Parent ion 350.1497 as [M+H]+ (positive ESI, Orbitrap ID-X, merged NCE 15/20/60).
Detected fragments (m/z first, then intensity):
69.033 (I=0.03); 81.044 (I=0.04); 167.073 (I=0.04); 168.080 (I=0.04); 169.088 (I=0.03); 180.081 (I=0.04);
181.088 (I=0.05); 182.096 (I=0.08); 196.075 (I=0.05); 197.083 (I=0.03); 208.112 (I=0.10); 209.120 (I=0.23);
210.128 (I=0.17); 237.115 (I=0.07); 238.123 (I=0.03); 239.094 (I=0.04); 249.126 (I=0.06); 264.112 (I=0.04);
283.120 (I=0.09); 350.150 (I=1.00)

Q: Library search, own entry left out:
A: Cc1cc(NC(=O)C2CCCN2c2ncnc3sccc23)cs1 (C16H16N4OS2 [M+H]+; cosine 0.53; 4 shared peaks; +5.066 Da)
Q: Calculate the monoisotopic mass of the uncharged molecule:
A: 349.1426
Q: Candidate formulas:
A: C20H19N3O3 (-0.6 ppm), C14H24ClF4NO2 (-2.1 ppm), C14H20N7O2P (+2.3 ppm), C15H22F3N3OS (-3.3 ppm); 29 CHNOPSFCl formulas within 5 ppm
Q: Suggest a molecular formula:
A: C20H19N3O3
Q: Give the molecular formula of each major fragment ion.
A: 283.120 C17H17NO3+, 237.115 C16H15NO+, 210.128 C15H16N+, 209.120 C15H15N+, 208.112 C15H14N+, 196.075 C13H10NO+, 182.096 C13H12N+, 181.088 C13H11N+
Q: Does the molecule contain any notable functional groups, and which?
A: carboxylic acid; benzene ring; pyridine; pyrazole
Q: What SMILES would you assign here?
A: O=C(O)C1CCOC1c1cncc(-c2cccc(Cn3cccn3)c2)c1
